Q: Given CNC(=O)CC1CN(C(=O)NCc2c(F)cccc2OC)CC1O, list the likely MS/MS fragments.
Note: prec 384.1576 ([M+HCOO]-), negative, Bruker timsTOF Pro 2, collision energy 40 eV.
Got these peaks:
+++ (over 30%): 157.099, 139.087. ++ (5 to 30%): 155.081, 82.065, 218.103, 127.088.
Collision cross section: 199.1
